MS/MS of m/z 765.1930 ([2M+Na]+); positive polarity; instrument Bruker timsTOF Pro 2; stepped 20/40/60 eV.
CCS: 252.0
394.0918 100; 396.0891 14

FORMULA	C17H17ClF3N3O
